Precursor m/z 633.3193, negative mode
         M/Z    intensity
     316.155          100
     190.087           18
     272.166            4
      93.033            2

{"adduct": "[2M-H]-", "neutral_mass": "317.1627", "formula": "C18H23NO4", "smiles": "O=C(O)C1CCN(C(=O)c2ccccc2OC2CCCCC2)C1", "name": "1-[2-(cyclohexyloxy)benzoyl]pyrrolidine-3-carboxylic acid", "instrument": "Bruker timsTOF Pro 2", "collision_energy": "20/40/60 eV combined", "ccs": "248.8"}
